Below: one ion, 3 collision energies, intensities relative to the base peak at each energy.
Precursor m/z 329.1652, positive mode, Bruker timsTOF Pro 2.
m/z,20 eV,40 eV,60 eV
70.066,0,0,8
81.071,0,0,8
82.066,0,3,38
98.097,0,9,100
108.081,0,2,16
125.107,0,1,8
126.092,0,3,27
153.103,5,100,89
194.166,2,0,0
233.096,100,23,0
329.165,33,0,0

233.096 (C9H17N2O3S+) rules the low-energy spectrum, and 98.097 (C6H12N+) rules the high-energy one.
Give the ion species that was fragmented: [M+H]+
Note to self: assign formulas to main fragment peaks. 233.096 C9H17N2O3S+; 153.103 C8H13N2O+; 126.092 C7H12NO+; 108.081 C7H10N+; 98.097 C6H12N+; 82.066 C5H8N+
Based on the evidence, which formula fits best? C14H24N4O3S
Structure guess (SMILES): Cc1cc(C)n(CC2CCCCN2C(=O)CNS(C)(=O)=O)n1
